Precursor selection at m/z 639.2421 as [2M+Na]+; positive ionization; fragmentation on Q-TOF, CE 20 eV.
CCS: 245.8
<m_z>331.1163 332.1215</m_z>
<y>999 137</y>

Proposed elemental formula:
C17H16N4O2
Which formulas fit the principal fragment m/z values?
331.1163 C17H16N4NaO2+
